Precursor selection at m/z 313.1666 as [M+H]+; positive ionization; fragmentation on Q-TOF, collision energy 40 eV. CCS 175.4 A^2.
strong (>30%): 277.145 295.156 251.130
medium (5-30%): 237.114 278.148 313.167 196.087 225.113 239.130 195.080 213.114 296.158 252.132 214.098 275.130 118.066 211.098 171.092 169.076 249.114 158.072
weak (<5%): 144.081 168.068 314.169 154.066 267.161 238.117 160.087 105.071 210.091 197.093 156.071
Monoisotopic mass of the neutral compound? 312.1586. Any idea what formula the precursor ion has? C17H21N4O2+. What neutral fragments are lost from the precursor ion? H2O (water) to 295.156; H4O2 (two waters) to 277.145. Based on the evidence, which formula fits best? C17H20N4O2. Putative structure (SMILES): OC1CC(O)CN(c2nccc(N3Cc4ccccc4C3)n2)C1.
